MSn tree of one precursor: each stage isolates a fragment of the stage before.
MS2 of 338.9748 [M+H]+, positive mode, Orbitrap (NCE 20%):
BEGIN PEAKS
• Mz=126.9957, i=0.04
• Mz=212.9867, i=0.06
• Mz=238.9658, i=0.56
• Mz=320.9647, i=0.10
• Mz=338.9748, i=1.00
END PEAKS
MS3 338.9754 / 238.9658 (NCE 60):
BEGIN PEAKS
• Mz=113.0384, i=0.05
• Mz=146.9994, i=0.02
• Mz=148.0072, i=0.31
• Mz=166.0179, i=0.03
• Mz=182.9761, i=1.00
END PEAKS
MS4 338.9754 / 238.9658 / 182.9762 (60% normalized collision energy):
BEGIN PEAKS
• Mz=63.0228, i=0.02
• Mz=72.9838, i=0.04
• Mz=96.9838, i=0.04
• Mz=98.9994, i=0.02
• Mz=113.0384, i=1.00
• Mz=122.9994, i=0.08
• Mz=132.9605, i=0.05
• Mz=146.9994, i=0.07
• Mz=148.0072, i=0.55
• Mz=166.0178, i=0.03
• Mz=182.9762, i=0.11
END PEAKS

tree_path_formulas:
C14H9Cl2N2O2S+, minus C3H4N2S gives C11H5Cl2O2+, minus C2O2 gives C9H5Cl2+
- Determine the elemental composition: C14H8Cl2N2O2S
- What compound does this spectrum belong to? 5-(2,4-dichlorophenyl)-N-(1,3-thiazol-2-yl)furan-2-carboxamide
- Compound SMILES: n1ccsc1NC(=O)c1ccc(-c2ccc(Cl)cc2Cl)o1
